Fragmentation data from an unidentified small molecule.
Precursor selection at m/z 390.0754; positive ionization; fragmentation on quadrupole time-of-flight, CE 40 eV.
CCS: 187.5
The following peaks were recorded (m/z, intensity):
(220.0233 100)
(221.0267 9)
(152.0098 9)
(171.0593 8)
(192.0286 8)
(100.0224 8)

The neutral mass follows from [M+H]+ as 390.0754 - 1.0073 = 389.0681 Da.
Elemental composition C18H16FN3O2S2 (+3.4 ppm, RDBE 12), picked from 174 formulas within 10 ppm.
Given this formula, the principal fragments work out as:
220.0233 C11H7FNOS+, loss of C7H10N2OS
192.0286 C10H7FNS+, loss of C8H10N2O2S
The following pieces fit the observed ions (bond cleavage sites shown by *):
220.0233 *C(=O)Cc1nc(-c2ccc(F)cc2)cs1
192.0286 *Cc1nc(-c2ccc(F)cc2)cs1
Compound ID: 2-[4-(4-fluorophenyl)-1,3-thiazol-2-yl]-1-[2-(1,3-thiazol-2-yl)morpholin-4-yl]ethan-1-one; molecular formula C18H16FN3O2S2; SMILES O=C(Cc1nc(-c2ccc(F)cc2)cs1)N1CCOC(c2nccs2)C1
